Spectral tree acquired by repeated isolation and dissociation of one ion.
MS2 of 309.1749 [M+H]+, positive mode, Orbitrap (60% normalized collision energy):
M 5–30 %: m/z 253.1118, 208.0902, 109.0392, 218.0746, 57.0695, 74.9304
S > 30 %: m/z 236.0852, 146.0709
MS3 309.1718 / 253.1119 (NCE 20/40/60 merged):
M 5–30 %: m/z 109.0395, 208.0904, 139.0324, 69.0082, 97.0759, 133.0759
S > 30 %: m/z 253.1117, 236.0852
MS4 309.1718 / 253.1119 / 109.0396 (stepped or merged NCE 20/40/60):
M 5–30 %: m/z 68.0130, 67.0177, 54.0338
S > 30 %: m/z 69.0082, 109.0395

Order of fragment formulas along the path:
C15H25N4OS+, minus C4H8 gives C11H17N4OS+, minus C6H12N2S gives C5H5N2O+
- Molecular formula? C15H24N4OS
- Resolved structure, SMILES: CSc1nc(C)cc(N2CCC(C(=O)NC(C)(C)C)C2)n1
